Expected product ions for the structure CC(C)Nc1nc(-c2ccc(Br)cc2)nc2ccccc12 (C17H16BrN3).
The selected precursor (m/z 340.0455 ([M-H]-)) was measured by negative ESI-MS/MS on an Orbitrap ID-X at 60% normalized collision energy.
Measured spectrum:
78.918:100 <Br->
117.045:6
142.040:2 <C8H4N3->
295.982:3 <C14H7BrN3->
297.998:11 <C14H9BrN3->
340.045:3 <C17H15BrN3->
